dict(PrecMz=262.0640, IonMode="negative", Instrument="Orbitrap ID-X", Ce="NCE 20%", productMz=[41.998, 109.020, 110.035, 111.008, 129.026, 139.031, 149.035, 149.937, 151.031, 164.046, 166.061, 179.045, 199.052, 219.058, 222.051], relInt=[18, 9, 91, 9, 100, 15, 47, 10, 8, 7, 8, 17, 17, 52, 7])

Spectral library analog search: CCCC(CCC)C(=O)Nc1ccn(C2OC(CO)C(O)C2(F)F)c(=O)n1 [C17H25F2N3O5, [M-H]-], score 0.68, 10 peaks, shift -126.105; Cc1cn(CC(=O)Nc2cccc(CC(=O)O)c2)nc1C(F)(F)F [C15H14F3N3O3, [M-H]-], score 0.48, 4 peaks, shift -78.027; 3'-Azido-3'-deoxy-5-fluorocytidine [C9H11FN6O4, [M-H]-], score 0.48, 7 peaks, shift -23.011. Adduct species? [M-H]-. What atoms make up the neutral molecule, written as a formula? C9H11F2N3O4. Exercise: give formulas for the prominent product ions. 219.058 C8H9F2N2O3-, 129.026 C5H3F2N2-, 110.035 C4H4N3O-. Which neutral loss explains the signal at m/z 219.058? CHNO. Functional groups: alcohol; pyrimidine. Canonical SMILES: Nc1ccn(C2OC(CO)C(O)C2(F)F)c(=O)n1. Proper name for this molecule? gemcitabine. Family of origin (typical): Trichocomaceae.
